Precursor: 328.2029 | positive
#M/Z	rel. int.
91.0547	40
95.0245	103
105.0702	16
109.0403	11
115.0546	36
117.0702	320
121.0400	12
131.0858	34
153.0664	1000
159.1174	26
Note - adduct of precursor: [M+H]+
Which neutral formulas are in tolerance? C14H28F3N3S (+0.1 ppm), C19H25N3O2 (+2.9 ppm), C16H29N3O2S (-7.4 ppm); 27 CHNOPSFCl formulas within 10 ppm
Top-ranked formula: C19H25N3O2
Ring/double-bond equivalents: 9
Present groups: amide, methoxy, benzene ring, pyrrolidine, pyrazole
Propose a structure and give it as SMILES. COCCn1ccc(C(=O)N2C(C)CC(c3ccccc3)C2C)n1
Instrument: Bruker timsTOF Pro 2
Collision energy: 40 eV
Collision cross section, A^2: 181.5
